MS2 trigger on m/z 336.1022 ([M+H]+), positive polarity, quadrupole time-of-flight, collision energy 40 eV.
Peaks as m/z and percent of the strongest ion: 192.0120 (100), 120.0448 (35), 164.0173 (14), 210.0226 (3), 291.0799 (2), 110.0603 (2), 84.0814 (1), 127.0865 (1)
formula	C15H17N3O4S
smiles	c1(C(=O)N2CCCC(O)(C(N)=O)C2)csc(-c2ccc(C)o2)n1
